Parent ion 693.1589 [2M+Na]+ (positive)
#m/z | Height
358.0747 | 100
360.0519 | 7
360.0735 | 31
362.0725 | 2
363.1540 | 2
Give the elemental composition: C16H18ClN3OS
Which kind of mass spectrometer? Bruker timsTOF Pro 2
Collision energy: 60 eV
CCS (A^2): 258.8
